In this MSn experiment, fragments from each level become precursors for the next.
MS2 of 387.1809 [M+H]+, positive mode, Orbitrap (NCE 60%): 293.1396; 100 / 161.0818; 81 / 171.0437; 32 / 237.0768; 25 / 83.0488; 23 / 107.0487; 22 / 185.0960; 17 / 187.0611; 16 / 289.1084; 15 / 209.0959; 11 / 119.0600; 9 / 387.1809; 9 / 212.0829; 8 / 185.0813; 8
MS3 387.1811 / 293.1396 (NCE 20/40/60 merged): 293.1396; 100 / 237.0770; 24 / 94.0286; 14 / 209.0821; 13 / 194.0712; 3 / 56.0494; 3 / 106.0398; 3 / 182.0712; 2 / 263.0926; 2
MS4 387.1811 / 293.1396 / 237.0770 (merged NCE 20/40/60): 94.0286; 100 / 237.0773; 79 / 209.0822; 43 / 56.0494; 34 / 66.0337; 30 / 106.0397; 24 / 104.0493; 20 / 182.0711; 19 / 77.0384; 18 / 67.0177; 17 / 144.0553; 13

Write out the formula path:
C23H23N4O2+, minus C6H6O gives C17H17N4O+, minus C4H8 gives C13H9N4O+
Formula: C23H22N4O2
Smiles: CC1(C)CC(=O)C2=C(C1)Nc1nc(-c3ccccc3)nn1C2c1cccc(O)c1
